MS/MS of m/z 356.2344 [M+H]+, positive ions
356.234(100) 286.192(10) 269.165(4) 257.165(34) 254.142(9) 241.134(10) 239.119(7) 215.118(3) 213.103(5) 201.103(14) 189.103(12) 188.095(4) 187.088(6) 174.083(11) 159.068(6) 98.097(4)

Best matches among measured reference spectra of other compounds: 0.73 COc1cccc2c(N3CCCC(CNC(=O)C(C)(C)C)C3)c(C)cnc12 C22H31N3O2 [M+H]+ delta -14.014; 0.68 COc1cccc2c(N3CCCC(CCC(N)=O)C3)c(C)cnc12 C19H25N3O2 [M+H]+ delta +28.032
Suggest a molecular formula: C21H29N3O2
Which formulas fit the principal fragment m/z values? 257.165 C16H21N2O+, 201.103 C12H13N2O+, 189.103 C11H13N2O+
Elucidated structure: C(CC)C(=O)NCC1CCCN(c2c(C)cnc3c(OC)cccc23)C1
Instrument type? Bruker timsTOF Pro 2
Energy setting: 40 eV
Collision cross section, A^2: 179.3
